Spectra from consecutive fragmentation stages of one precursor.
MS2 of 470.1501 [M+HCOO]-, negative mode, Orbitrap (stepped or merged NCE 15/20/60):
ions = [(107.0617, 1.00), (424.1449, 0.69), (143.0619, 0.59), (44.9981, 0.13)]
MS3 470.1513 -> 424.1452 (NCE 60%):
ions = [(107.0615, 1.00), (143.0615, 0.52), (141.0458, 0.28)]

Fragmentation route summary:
C22H24N5O5S- -(CH2O2)-> C21H22N5O3S-
Formula	C21H23N5O3S
Smiles	C1CCC(C(=O)Nc2ccc(C)cn2)CN1S(=O)(=O)c1cnn(-c2ccccc2)c1
